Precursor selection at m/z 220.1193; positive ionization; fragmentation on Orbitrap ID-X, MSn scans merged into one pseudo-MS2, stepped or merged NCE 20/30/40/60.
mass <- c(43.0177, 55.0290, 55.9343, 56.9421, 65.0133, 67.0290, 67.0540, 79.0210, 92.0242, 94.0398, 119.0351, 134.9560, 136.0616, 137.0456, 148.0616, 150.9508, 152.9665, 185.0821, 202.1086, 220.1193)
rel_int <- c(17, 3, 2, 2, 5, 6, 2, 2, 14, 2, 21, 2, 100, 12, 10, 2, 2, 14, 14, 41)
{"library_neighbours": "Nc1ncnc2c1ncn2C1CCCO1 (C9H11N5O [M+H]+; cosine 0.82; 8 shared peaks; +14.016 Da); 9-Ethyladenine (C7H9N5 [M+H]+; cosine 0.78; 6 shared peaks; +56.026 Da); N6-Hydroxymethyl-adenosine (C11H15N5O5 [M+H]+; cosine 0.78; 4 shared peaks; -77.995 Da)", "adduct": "[M+H]+", "formula": "C10H13N5O", "precursor_ion": "C10H14N5O+", "fragments": "202.1086 C10H12N5+, 185.0821 C10H9N4+, 148.0616 C6H6N5+, 136.0616 C5H6N5+, 119.0351 C5H3N4+", "np_class": "Alkaloids > Pseudoalkaloids > Purine alkaloids", "smiles": "CC(=CCNc1ncnc2nc[nH]c12)CO", "name": "trans-Zeatin", "reported_from": "Zea mays, Solanum lycopersicum, Arabidopsis thaliana and others"}
